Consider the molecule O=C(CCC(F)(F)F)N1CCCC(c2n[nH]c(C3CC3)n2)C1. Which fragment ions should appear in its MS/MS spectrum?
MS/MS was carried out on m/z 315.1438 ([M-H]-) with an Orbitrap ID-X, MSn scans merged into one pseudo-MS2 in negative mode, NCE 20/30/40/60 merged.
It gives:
66.0348[3] = C4H4N-; 121.0646[13] = C6H7N3-; 122.0724[34] = C6H8N3-; 134.0724[15] = C7H8N3-; 189.1147[3] = C10H13N4-; 191.1301[100] = C10H15N4-; 315.1433[17] = C14H18F3N4O-
